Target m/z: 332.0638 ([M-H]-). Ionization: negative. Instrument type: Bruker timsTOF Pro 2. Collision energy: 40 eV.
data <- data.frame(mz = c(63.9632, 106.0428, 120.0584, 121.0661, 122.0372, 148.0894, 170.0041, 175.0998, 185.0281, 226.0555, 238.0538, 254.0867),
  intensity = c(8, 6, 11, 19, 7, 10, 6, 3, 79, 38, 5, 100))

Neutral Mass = 333.0705
Candidate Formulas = C13H19NO5S2 (+1.8 ppm), C14H21ClNO2PS (-2.5 ppm), C18H14ClF2NO (-6.4 ppm), C7H15ClF2N7O2P (+8.8 ppm); 82 CHNOPSFCl formulas within 10 ppm
Formula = C13H19NO5S2
Precursor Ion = C13H18NO5S2-
Fragments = 254.0867 C12H16NO3S-, 226.0555 C10H12NO3S-, 185.0281 C8H9O3S-, 121.0661 C8H9O-, 120.0584 C8H8O-
Groups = sulfone; methoxy; sulfonamide; benzene ring
Name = N-[(3S)-2,2-dimethyl-1,1-dioxo-1lambda6-thietan-3-yl]-4-methoxy-2-methylbenzene-1-sulfonamide
Smiles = COc1ccc(S(=O)(=O)NC2CS(=O)(=O)C2(C)C)c(C)c1
